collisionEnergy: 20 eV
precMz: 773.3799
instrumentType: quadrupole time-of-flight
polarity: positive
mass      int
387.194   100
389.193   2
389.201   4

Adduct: [2M+H]+
Formula: C22H22N6O
